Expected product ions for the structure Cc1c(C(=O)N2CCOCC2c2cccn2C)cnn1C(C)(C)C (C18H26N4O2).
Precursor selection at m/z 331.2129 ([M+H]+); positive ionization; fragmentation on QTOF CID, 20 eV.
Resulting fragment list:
abundant (30-100%):
194.093 [C9H12N3O2+], 109.040 [C5H5N2O+]
less abundant (5-30%):
165.103 [C9H13N2O+], 152.082 [C7H10N3O+], 275.151 [C14H19N4O2+], 124.076 [C7H10NO+], 208.145 [C11H18N3O+], 331.214 [C18H27N4O2+]
